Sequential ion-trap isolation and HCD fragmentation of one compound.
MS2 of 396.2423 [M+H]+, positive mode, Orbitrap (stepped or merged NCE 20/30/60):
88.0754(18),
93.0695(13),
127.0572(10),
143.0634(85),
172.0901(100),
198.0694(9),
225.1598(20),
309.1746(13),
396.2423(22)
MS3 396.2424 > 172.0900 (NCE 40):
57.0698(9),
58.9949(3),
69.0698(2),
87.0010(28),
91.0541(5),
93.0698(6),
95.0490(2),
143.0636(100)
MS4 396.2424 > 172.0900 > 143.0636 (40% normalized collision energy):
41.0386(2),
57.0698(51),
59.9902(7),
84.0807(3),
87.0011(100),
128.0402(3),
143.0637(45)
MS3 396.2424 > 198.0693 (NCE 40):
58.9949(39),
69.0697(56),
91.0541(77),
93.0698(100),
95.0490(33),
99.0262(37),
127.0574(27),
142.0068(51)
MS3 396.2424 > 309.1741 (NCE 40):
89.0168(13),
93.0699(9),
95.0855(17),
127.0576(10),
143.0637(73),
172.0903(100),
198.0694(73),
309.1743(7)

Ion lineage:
C19H34N5O2S+ -(C12H20N2O2)-> C7H14N3S+ -(CH3N)-> C6H11N2S+
C19H34N5O2S+ -(C11H22N2O)-> C8H12N3OS+
C19H34N5O2S+ -(C4H9NO)-> C15H25N4OS+
formula: C19H33N5O2S
smiles: CC(C)(C)c1nnc(CNC(=O)NCC2(N3CCOCC3)CCCCC2)s1
